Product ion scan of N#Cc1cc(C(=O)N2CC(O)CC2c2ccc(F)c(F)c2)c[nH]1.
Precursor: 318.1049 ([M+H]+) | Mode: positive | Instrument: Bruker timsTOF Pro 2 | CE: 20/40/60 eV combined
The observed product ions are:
strong (>30%): 119.025 182.078 318.105
medium (5-30%): 91.030 145.046 164.044 165.052 178.062
weak (<5%): 86.061
Ion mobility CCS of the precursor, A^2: 174.5
